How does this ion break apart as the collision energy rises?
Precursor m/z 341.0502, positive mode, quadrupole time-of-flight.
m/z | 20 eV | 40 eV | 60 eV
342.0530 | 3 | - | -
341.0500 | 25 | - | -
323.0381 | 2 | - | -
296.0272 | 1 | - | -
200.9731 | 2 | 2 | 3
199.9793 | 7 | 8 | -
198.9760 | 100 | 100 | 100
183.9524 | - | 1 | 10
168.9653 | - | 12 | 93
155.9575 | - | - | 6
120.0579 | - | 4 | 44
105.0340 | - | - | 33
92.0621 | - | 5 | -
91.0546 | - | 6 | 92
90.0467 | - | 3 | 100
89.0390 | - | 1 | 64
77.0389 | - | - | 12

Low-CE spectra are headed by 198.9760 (C8H8BrO+); high-CE spectra are headed by 90.0467 (C7H6+).
adduct: [M+H]+
formula: C14H17BrN2O3
smiles: COc1cc(Br)cc(CNC(=O)C2(C)CCNC2=O)c1
